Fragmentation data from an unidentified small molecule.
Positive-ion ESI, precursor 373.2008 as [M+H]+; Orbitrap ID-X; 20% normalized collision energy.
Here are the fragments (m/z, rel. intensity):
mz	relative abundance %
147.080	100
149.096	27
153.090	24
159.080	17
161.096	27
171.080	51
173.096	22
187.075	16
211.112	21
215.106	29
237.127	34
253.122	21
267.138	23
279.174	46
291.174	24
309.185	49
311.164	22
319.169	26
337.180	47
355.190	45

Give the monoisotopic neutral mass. 372.1937
Fragment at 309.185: C21H25O2+
What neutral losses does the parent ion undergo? H4O2 (two waters) to 337.180
Which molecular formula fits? C22H28O5
double_bond_equivalents: 9
Q: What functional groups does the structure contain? ketone; alcohol; steroid-type tetracycle
What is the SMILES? CC1CC2C3CCC4=CC(=O)C=CC4(C)C3C(=O)CC2(C)C1(O)C(=O)CO
Record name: meprednisone
